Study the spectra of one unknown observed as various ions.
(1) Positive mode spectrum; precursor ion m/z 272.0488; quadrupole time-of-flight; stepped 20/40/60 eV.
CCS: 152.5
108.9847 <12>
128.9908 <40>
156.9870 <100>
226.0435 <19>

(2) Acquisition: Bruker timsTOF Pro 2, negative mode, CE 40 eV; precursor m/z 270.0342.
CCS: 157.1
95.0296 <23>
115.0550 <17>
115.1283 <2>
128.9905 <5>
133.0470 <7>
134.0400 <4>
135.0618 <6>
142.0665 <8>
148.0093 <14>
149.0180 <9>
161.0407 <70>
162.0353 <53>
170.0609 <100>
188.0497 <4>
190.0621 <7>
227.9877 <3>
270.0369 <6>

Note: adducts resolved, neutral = 271.0415 from 272.0488 as [M+H]+; 271.0415 from 270.0342 as [M-H]-.
Provide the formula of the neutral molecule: C12H11ClFNO3. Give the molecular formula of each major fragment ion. from the [M-H]- precursor, 170.0609 C11H8NO-; 161.0407 C10H6FO-; 134.0400 C8H5FN-; 128.9905 C6H3ClF-; 95.0296 C6H4F-. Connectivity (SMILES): C(=O)(c1cccc(F)c1Cl)N1CCCC1C(=O)O. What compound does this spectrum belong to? (2R)-1-(2-chloro-3-fluorobenzoyl)pyrrolidine-2-carboxylic acid.
